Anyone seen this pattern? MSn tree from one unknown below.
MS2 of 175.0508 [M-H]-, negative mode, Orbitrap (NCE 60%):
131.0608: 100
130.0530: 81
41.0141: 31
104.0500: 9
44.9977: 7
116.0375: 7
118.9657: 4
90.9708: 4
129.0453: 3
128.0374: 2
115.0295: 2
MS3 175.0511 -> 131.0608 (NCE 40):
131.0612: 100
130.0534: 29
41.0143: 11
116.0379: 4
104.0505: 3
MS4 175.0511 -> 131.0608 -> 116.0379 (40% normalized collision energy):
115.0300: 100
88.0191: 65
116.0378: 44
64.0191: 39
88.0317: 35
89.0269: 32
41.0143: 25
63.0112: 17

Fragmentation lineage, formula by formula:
C9H7N2O2- -(CO2)-> C8H7N2- -(CH3)-> C7H4N2-
1. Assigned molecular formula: C9H8N2O2
2. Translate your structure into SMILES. Cc1cc(C(=O)O)c2[nH]ncc2c1
